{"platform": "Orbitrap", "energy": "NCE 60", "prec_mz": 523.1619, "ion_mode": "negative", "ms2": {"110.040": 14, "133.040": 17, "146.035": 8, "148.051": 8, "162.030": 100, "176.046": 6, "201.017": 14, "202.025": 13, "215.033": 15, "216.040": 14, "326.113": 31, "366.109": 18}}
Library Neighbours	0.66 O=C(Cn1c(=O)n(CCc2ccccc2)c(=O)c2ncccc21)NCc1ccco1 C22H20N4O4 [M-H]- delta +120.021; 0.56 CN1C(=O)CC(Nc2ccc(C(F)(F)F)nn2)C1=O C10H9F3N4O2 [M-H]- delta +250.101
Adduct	[M+HCOO]-
Neutral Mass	478.1652
Formula	C25H23FN4O5
Smiles	COc1ccc(CCn2c(=O)c3ncccc3n(CC(=O)Nc3ccc(F)cc3)c2=O)cc1OC
